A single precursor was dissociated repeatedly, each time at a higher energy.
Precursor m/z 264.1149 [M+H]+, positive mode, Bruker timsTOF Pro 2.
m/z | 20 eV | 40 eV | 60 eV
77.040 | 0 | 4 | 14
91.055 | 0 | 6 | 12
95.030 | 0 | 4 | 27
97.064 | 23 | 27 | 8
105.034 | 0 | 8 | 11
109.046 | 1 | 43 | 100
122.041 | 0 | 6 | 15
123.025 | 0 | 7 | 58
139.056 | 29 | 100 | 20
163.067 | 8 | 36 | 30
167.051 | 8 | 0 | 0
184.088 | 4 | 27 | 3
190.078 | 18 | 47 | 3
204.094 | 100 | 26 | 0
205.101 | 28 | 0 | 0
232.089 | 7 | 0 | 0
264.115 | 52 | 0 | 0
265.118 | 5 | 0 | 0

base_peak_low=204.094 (C11H11FN3+); base_peak_high=109.046 (C7H6F+)
{"fragments": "204.094 C11H11FN3+; 190.078 C10H9FN3+; 139.056 C8H8FO+; 123.025 C7H4FO+; 122.041 C7H5FN+; 109.046 C7H6F+; 95.030 C6H4F+", "formula": "C13H14FN3O2", "smiles": "c1ccc(C(Nc2cnn(C)c2)C(=O)OC)c(F)c1"}
